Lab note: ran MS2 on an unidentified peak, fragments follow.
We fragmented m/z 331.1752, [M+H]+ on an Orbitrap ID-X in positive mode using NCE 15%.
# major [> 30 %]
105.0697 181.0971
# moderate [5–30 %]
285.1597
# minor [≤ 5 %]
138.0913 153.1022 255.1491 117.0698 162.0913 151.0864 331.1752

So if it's [M+H]+, the molecule itself is 331.1752 - 1.0073 = 330.1679 Da.
At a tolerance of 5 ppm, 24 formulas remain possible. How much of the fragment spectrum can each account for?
C11H23N8O2P -0.7 ppm, 90%
C10H19FN10O2 +0.8 ppm, 90%
C17H22N4O3 -3.8 ppm, 100%
On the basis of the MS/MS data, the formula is C17H22N4O3 (-3.8 ppm; 9 rings and double bonds).
The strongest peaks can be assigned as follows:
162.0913 C10H12NO+, loss of C7H11N3O2
105.0697 C8H9+, loss of C9H14N4O3
The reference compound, CC(NC(=O)Cn1cc(C2(O)CCOCC2)nn1)c1ccccc1, has the formula C17H22N4O3.
